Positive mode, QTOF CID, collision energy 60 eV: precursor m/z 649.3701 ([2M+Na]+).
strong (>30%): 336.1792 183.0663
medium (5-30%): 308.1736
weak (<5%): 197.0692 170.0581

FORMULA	C17H23N5O
PRECURSOR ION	C34H46N10NaO2+
FRAGMENTS	336.1792 C17H23N5NaO+
RDBE	9
GROUPS	amide; benzene ring
SMILES	CN(Cc1nnn(CC2CCCCC2)n1)C(=O)c1ccccc1
